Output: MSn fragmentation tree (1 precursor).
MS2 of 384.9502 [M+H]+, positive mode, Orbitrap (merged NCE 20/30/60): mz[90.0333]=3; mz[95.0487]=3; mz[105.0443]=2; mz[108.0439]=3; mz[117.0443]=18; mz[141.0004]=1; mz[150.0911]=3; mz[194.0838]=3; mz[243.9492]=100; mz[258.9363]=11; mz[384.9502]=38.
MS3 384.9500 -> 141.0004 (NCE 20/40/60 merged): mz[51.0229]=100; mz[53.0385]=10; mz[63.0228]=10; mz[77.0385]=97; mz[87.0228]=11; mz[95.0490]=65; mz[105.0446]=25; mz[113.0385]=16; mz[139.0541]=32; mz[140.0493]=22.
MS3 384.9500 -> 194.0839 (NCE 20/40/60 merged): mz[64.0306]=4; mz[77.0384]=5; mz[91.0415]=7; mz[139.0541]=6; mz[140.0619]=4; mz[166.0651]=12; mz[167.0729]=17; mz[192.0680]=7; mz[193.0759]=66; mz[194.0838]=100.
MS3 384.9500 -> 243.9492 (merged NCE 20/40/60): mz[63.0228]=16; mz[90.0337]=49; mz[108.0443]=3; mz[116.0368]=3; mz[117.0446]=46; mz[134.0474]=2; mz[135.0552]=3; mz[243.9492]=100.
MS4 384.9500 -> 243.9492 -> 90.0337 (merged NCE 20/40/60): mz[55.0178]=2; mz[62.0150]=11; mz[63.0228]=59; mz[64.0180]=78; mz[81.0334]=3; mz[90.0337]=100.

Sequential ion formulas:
C13H10IN2O2S+ -(C7H5IN2)-> C6H5O2S+
C13H10IN2O2S+ -(C6H5O2S)-> C7H5IN2+
Formula: C13H9IN2O2S. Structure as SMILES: O=S(=O)(c1ccccc1)n1c(I)cc2cccnc21.
